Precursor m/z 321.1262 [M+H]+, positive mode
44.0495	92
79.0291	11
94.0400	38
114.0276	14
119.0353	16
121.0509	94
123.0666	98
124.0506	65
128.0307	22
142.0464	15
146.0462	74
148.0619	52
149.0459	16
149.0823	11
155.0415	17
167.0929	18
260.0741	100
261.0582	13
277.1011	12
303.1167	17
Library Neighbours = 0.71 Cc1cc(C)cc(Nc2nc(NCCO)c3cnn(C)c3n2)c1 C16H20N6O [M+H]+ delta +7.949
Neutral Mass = 320.1197
Candidate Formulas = C11H20F4N2O2S (+2.4 ppm), C14H14F2N6O (-2.5 ppm), C9H17FN8O2S (+3.1 ppm); 30 CHNOPSFCl formulas within 5 ppm
Formula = C14H14F2N6O
Fragments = 260.0741 C12H8F2N5+, 146.0462 C6H4N5+, 44.0495 C2H6N+
Groups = alcohol; aniline nitrogen; benzene ring; pyrazole; pyrimidine; aryl fluoride
Smiles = c1(F)ccc(Nc2nc(NCCO)c3cnn(C)c3n2)cc1F
Instrument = Orbitrap ID-X
Collision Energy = NCE 60%
